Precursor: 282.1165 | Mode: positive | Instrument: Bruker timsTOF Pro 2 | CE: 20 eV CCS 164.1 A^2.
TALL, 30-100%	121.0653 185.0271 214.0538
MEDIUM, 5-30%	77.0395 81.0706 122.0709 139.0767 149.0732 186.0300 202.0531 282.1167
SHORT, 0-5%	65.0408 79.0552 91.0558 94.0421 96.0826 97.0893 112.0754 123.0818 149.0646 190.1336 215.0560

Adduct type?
[M+H-H2O]+
Identify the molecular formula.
C14H21NO4S
Are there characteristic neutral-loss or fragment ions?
77.0395 = phenyl
Total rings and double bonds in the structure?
5
Translate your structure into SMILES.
CCOc1cccc(S(=O)(=O)NCC2CCCC2O)c1
